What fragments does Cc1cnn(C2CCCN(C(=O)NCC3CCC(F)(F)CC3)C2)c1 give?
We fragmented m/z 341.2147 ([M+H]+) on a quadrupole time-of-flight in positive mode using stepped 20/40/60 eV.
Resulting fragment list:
high: 341.2158 [C17H27F2N4O+]; 192.1135 [C10H14N3O+]; 84.0813 [C5H10N+]
mid: 259.1621 [C13H21F2N2O+]; 166.1345; 110.0604 [C6H8NO+]; 95.0609 [C5H7N2+]; 83.0609 [C4H7N2+]
low: 321.2087 [C17H26FN4O+]; 149.1078 [C9H13N2+]; 121.0763 [C7H9N2+]; 67.0549 [C5H7+]
CCS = 181.2
